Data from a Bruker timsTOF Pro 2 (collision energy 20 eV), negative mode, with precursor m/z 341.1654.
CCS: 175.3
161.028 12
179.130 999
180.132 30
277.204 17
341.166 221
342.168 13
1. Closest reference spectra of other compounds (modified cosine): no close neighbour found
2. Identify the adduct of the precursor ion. [M-H]-
3. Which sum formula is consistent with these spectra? C15H26N4O3S
4. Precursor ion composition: C15H25N4O3S-
5. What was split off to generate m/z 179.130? C6H10O3S
6. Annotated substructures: tertiary amine, sulfonamide, piperazine, imidazole
7. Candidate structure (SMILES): CCN1CCN(S(=O)(=O)CC2CCCCO2)CC1c1ncc[nH]1
